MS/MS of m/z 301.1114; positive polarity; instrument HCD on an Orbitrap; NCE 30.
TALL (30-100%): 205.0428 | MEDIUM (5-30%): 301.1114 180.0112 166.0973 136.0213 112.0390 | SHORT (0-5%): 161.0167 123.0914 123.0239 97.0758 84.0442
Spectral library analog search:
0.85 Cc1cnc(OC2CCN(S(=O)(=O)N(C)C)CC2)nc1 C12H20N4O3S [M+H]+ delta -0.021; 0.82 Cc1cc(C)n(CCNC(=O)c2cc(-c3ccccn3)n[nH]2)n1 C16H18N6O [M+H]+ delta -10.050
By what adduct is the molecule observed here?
[M+H]+
Proposed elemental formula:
C15H16N4OS
Annotate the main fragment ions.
205.0428 C10H9N2OS+; 166.0973 C8H12N3O+; 136.0213 C7H6NS+; 97.0758 C5H9N2+
Tentative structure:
Cc1cc(C)n(CCNC(=O)c2nc3ccccc3s2)n1
